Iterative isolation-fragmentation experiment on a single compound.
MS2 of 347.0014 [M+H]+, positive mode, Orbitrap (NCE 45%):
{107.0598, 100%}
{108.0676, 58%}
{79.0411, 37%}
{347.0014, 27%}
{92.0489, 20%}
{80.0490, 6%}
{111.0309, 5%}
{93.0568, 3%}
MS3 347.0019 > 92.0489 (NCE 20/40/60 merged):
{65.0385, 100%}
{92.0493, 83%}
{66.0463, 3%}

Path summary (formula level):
C13H13Cl2N2O3S+ -(C7H7Cl2NO3S)-> C6H6N+
FORMULA	C13H12Cl2N2O3S
NAME	3,4-dichloro-2-methoxy-N-(pyridin-3-ylmethyl)benzenesulfonamide
SMILES	COc1c(S(=O)(=O)NCc2cccnc2)ccc(Cl)c1Cl
